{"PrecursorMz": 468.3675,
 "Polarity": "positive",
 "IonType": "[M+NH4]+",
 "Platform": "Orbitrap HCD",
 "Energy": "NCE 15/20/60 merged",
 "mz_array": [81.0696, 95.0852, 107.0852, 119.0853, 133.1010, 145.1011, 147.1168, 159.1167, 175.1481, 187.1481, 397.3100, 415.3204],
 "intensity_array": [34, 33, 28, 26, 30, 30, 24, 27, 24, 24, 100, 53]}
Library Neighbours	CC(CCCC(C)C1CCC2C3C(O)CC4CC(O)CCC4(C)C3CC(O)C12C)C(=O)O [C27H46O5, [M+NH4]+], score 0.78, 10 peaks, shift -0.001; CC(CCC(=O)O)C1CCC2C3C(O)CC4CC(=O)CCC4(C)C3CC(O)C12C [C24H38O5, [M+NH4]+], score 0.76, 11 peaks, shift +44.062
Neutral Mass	450.3345
Candidate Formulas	C21H47N4O4P (+0.4 ppm), C21H39FN10 (-1.4 ppm), C27H46O5 (-1.9 ppm), C18H40F2N10O (-4.0 ppm), C21H44F2N6S (+4.6 ppm); 17 CHNOPSFCl formulas within 5 ppm
Formula	C27H46O5
Class	Lipids and lipid-like molecules > Steroids and steroid derivatives > Bile acids, alcohols and derivatives
Smiles	CCC1C(O)C2C(CC(O)C3(C)C(C(C)CC(C)C(=O)O)CCC23)C2(C)CCC(O)CC12
